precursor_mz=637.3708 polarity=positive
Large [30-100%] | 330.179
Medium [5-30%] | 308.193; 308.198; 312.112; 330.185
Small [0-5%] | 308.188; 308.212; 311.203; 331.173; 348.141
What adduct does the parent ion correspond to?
[2M+Na]+
Which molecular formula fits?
C16H25N3O3
Annotated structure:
COCC1CC(OC)CN1C(=O)Cc1n[nH]c2c1CCCC2
Which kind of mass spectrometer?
Bruker timsTOF Pro 2
Which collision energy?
40 eV
Collision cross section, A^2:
248.4
